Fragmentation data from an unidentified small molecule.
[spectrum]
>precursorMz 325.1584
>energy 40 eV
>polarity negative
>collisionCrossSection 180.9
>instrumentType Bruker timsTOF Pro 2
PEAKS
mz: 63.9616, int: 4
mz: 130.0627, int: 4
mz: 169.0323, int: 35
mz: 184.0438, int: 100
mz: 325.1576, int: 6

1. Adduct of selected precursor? [M-H]-
2. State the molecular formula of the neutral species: C16H26N2O3S
3. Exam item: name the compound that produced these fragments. 4-(2,4-dimethylbenzenesulfonamido)-N,N-diethylbutanamide
4. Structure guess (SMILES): CCN(CC)C(=O)CCCNS(=O)(=O)c1ccc(C)cc1C
